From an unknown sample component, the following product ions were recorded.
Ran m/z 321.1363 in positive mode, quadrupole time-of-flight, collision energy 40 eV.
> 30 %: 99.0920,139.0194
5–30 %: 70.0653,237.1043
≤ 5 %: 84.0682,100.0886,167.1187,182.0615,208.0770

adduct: [M+H]+
formula: C15H17FN4O3
name: 3-fluoro-2-{4-[(3-methyl-1,2,4-oxadiazol-5-yl)methyl]piperazine-1-carbonyl}phenol
smiles: c1cc(O)c(C(=O)N2CCN(Cc3nc(C)no3)CC2)c(F)c1
